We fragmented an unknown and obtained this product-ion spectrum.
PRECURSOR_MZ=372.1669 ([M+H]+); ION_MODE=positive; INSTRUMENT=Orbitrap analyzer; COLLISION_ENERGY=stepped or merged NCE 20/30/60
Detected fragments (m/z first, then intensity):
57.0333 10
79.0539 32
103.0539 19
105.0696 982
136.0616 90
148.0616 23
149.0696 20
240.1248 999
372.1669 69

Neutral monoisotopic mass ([M+H]+): 372.1669 - 1.0073 = 371.1596 Da
formula_candidates=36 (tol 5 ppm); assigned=C18H21N5O4; error=+0.7 ppm; rdbe=11
Going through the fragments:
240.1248 C13H14N5+, loss of an anhydropentose (C5H8O4)
136.0616 C5H6N5+, loss of C13H16O4; protonated adenine
105.0696 C8H9+, loss of C10H13N5O4
79.0539 C6H7+, loss of C12H15N5O4
Match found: C18H21N5O4 / OCC1OC(n2cnc3c(NCCc4ccccc4)ncnc32)C(O)C1O
Any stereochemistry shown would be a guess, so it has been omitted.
